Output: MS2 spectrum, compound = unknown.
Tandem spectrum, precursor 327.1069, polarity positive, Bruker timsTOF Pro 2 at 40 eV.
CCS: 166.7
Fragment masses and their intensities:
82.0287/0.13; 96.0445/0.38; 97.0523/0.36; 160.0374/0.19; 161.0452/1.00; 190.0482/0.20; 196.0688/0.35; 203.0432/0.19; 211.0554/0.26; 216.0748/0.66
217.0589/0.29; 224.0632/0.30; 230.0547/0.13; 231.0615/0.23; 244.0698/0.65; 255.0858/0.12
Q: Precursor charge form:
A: [M+H]+
Q: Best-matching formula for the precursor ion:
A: C14H14F3N4O2+
Q: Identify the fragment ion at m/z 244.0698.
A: C10H9F3N3O+
Q: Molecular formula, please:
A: C14H13F3N4O2
Q: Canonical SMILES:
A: Cc1cc(C(F)(F)F)c2c(=O)n(Cc3cc(C)on3)n(C)c2n1
